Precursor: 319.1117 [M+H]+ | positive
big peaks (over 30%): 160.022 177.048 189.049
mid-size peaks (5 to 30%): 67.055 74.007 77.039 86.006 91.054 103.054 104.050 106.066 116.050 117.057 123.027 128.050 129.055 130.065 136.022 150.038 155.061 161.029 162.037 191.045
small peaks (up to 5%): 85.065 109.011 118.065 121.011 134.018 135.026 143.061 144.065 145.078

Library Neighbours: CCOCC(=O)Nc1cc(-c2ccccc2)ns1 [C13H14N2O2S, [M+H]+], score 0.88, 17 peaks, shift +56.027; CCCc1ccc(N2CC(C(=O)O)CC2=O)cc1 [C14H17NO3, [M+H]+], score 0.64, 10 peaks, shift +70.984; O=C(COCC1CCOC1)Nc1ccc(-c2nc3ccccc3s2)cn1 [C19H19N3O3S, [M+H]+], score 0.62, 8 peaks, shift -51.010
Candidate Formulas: C16H16ClFN4 (-1.0 ppm), C16H18N2O3S (+1.9 ppm), C11H13F3N6O2 (-2.5 ppm), C14H20FO5P (+3.7 ppm), C9H15FN8O2S (+6.8 ppm); 64 CHNOPSFCl formulas within 10 ppm
Formula: C16H18N2O3S
Fragments: 189.049 C10H9N2S+; 177.048 C9H9N2S+; 161.029 C9H7NS+; 160.022 C9H6NS+; 86.006 C3H4NS+
Smiles: O=C(COCC1CCCO1)Nc1cc(-c2ccccc2)ns1
Instrument: Bruker timsTOF Pro 2
Collision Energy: 60 eV
Ccs: 173.3
